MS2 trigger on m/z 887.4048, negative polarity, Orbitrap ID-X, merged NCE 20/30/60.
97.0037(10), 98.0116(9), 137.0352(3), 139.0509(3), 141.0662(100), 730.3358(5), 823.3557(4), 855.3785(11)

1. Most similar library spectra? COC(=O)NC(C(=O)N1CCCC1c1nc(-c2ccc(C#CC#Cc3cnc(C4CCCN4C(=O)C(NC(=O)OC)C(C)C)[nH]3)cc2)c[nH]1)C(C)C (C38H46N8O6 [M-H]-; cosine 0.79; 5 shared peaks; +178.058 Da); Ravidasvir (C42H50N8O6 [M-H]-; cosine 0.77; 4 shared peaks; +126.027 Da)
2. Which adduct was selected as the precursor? [M-H]-
3. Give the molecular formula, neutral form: C49H54F2N8O6
4. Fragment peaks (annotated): 855.3785 C48H49F2N8O5-
5. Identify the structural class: Benzenoids / Fluorenes
6. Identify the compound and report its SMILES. COC(=O)NC(C(=O)N1CC2(CC2)CC1c1ncc(-c2ccc3c(c2)C(F)(F)c2cc(-c4ccc5nc(C6C7CCC(C7)N6C(=O)C(NC(=O)OC)C(C)C)[nH]c5c4)ccc2-3)[nH]1)C(C)C
7. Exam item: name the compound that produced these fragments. Ledipasvir
